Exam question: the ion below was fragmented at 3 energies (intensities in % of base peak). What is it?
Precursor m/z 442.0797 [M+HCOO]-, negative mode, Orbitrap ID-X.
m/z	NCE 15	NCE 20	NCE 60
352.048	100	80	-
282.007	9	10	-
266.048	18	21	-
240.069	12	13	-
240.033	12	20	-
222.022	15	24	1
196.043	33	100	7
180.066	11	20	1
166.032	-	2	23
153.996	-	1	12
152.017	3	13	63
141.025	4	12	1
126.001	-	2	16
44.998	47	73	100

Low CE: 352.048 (C15H14NO7S-) most intense. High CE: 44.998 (CHO2-) most intense.
fragments: 352.048 C15H14NO7S-, 266.048 C12H12NO4S-, 240.069 C11H14NO3S-, 240.033 C10H10NO4S-, 222.022 C10H8NO3S-, 196.043 C9H10NO2S-, 166.032 C8H8NOS-, 152.017 C7H6NOS-
formula: C17H19NO8S
class: Organic acids and derivatives > Carboxylic acids and derivatives > Amino acids, peptides, and analogues
smiles: Cc1oc(=O)oc1COC(=O)C1=C(C2CCCO2)SC2C(C(C)O)C(=O)N12
name: Faropenem daloxate
